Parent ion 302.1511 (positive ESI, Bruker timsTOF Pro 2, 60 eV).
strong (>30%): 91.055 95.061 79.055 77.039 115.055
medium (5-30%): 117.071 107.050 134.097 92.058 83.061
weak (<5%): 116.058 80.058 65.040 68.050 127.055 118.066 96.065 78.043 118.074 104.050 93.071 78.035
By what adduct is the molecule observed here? [M+H]+. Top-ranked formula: C16H19N3O3. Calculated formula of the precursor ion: C16H20N3O3+. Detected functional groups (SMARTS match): carboxylic acid, amide, benzene ring, pyrazole. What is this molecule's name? 2-[2-(4-methyl-1H-pyrazol-1-yl)acetamido]-2-phenylbutanoic acid. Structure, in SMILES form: CCC(NC(=O)Cn1cc(C)cn1)(C(=O)O)c1ccccc1.
